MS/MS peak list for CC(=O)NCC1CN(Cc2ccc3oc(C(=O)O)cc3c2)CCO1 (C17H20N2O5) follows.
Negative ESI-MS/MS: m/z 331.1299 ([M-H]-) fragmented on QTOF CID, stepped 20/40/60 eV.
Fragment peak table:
mz = { 96.045, 101.039, 130.042, 130.067, 157.099, 158.061, 190.088, 287.140 };
intensity = { 3, 3, 7, 3, 13, 5, 3, 100 };
assignment = ["C5H6NO-", "C8H5-", "C9H6O-", "C9H8N-", "C7H13N2O2-", "C10H8NO-", "C11H12NO2-", "C16H19N2O3-"]
CCS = 204.7
